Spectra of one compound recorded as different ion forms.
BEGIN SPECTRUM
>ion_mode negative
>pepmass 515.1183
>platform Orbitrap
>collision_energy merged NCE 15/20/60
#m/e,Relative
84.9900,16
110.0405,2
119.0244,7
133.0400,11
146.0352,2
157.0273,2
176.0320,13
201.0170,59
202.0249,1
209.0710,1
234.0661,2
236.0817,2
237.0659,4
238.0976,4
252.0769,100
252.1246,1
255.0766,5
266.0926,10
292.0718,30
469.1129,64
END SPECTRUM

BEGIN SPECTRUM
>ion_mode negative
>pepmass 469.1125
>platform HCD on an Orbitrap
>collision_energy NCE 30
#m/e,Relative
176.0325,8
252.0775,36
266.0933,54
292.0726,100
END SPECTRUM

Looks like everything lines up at 470.1201 from 515.1183 as [M+HCOO]-, 470.1198 from 469.1125 as [M-H]- neutral.
Q: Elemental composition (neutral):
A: C23H17F3N4O4
Q: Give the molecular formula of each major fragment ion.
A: from the [M-H]- precursor, 292.0726 C16H10N3O3-; 266.0933 C15H12N3O2-; 252.0775 C14H10N3O2-; 176.0325 C7H5F3NO-
Q: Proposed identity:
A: 2-{3-benzyl-2,4-dioxo-1H,2H,3H,4H-pyrido[3,2-d]pyrimidin-1-yl}-N-[4-(trifluoromethoxy)phenyl]acetamide
Q: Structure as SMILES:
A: O=C(Cn1c(=O)n(Cc2ccccc2)c(=O)c2ncccc21)Nc1ccc(OC(F)(F)F)cc1
